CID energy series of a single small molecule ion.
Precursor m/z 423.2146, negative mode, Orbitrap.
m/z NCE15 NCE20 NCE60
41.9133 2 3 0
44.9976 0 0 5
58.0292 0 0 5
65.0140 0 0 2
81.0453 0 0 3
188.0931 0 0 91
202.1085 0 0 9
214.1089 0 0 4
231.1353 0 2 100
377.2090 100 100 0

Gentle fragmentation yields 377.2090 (C21H25N6O-) as the main ion, while stronger fragmentation makes 231.1353 (C11H15N6-) the main ion.
Question: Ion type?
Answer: [M+HCOO]-
Question: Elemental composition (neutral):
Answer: C21H26N6O
Question: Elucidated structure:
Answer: Cc1nc(NCCNC(=O)CCCc2ccccc2)cc(-n2ccnc2C)n1
